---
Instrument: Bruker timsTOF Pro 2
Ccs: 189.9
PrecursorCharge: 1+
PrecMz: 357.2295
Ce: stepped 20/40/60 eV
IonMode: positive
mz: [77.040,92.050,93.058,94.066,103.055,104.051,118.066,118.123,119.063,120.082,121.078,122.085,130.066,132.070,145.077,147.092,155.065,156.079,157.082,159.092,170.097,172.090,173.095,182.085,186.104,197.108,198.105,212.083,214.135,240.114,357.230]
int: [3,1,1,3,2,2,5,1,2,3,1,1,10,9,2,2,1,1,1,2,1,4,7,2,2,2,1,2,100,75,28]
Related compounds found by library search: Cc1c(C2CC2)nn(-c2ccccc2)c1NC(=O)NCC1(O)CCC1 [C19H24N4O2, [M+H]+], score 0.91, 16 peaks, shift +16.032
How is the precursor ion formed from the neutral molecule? [M+H]+
Neutral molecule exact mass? 356.2212
Candidate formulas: C13H28N10S (+0.9 ppm), C20H28N4O2 (+2.8 ppm), C14H33FN4O3S (-9.9 ppm); 34 CHNOPSFCl formulas within 10 ppm
Based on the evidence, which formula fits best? C20H28N4O2
Characteristic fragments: 77.040 = phenyl
Which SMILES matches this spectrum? CCCC(C)(CO)NC(=O)Nc1c(C)c(C2CC2)nn1-c1ccccc1
Compound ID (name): 1-(3-cyclopropyl-4-methyl-1-phenyl-1H-pyrazol-5-yl)-3-(1-hydroxy-2-methylpentan-2-yl)urea
